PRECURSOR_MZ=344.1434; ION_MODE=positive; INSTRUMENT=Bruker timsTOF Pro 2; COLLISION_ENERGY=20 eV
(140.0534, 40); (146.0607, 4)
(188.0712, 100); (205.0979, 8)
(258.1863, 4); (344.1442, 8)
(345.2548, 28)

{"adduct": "[M+H]+", "neutral_mass": "343.1354", "formula": "C18H21N3O2S", "groups": "amide, benzene ring, thiazole", "smiles": "CCC(C)(NC(=O)c1ccc2c(c1)CCN2C(C)=O)c1nccs1"}
